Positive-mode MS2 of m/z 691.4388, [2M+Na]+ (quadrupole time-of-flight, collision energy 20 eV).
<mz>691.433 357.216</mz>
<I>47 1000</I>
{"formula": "C19H30N2O3"}
